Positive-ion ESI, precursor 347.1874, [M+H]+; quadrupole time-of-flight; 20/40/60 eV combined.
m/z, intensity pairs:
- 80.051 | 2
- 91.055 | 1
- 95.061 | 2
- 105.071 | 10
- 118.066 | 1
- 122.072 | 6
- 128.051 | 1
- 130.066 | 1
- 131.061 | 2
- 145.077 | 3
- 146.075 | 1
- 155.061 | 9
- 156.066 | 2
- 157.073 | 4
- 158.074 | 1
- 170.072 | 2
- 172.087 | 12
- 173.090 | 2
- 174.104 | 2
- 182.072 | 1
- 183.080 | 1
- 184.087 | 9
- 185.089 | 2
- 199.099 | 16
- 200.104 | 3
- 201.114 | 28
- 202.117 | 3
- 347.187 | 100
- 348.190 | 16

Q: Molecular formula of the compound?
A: C21H22N4O
Q: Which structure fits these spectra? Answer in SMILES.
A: CC(CC(=O)N1CCc2nc[nH]c2C1c1cccnc1)c1ccccc1
